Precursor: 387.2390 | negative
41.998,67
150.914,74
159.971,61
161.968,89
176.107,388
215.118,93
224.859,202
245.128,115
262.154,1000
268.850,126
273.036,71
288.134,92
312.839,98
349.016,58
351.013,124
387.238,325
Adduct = [M-H]-
Formula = C21H32N4O3
Fragments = 288.134 C15H18N3O3-; 262.154 C14H20N3O2-; 245.128 C14H17N2O2-; 215.118 C13H15N2O-; 41.998 CNO-
Diagnostic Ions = 41.998 = cyanate
Smiles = c1(NC(=O)C(C)(C)C)ccc(C(=O)NCCNC(=O)NC2CCCCC2)cc1
Name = N-(2-(3-cyclohexylureido)ethyl)-4-pivalamidobenzamide
Instrument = Orbitrap ID-X
Collision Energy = NCE 20/30/60 merged
